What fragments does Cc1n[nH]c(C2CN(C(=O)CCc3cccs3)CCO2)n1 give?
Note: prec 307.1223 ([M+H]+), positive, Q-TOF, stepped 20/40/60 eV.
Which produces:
# dominant (30-100%)
307.123; 169.109; 97.011
# intermediate (5-30%)
98.072; 126.067; 182.064; 236.086; 72.045; 224.075; 86.060
# minor (0-5%)
151.098; 110.072; 99.007; 84.056; 111.027; 124.075
Ion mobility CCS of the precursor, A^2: 160.9
